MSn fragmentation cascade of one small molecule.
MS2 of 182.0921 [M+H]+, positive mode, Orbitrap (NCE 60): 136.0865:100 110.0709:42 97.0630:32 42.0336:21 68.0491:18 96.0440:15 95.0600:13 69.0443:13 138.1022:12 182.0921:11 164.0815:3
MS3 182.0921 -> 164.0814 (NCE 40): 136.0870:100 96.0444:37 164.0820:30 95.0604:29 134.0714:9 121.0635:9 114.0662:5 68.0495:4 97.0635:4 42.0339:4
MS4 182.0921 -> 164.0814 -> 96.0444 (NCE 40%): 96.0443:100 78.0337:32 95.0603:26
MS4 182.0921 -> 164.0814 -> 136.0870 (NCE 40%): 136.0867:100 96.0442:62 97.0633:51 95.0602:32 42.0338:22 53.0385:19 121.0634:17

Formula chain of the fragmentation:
C8H12N3O2+ -(H2O)-> C8H10N3O+ -(CO)-> C7H10N3+
formula: C8H11N3O2
smiles: Cc1nc2n(n1)CC(C(=O)O)CC2
